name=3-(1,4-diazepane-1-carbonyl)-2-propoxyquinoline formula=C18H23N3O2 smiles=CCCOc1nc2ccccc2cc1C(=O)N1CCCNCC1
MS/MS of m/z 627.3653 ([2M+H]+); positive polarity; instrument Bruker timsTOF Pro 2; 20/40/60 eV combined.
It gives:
- strong: 214.0871 [C13H12NO2+] 314.1858 [C18H24N3O2+]
- medium: 172.0403 [C10H6NO2+] 174.0551 [C10H8NO2+] 272.1403 [C15H18N3O2+]
- weak: 186.0932 [C12H12NO+] 229.0980 [C13H13N2O2+]
